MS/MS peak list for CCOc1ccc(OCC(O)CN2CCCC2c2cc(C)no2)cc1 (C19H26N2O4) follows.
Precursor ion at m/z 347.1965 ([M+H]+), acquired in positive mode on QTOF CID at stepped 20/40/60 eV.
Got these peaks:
strong (>30%): 264.160 [C15H22NO3+] 347.197 [C19H27N2O4+]
medium (5-30%): 82.029 [C4H4NO+] 83.073 [C5H9N+] 84.081 [C5H10N+] 95.050 [C6H7O+] 121.065 [C8H9O+] 151.083 165.103 [C9H13N2O+] 209.129 [C11H17N2O2+]
weak (<5%): 70.065 [C4H8N+] 77.039 [C6H5+] 82.066 [C5H8N+] 96.081 [C6H10N+] 108.081 [C7H10N+] 109.029 [C6H5O2+] 136.076 [C8H10NO+] 149.060 [C9H9O2+] 177.091 [C11H13O2+] 191.119 [C11H15N2O+]
